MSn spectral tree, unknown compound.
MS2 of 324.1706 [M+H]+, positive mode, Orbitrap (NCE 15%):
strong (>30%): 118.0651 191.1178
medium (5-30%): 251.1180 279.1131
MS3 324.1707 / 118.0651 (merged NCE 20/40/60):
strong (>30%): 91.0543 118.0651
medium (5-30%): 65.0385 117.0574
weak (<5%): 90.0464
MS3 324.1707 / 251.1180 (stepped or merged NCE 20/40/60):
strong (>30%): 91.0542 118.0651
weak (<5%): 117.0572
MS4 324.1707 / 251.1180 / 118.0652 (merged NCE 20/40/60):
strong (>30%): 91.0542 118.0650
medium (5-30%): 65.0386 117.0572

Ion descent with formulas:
C19H22N3O2+, minus C11H14N2O2 gives C8H8N+
C19H22N3O2+, minus C3H7NO gives C16H15N2O+, minus C8H7NO gives C8H8N+
Question: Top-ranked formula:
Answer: C19H21N3O2
Question: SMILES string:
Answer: C(C)NC(=O)C1Cc2ccccc2N1C(=O)NCc1ccccc1
